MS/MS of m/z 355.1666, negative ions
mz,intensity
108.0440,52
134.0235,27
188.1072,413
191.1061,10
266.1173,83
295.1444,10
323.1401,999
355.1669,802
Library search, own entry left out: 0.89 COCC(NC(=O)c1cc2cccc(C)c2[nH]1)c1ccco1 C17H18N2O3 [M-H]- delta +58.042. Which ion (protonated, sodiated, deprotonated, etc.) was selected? [M-H]-. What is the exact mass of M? 356.1736. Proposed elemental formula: C20H24N2O4. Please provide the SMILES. COc1ccccc1C1(CNC(=O)c2ccn(C)c(=O)c2)CCOCC1. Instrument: Bruker timsTOF Pro 2. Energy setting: 20 eV. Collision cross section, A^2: 189.8.
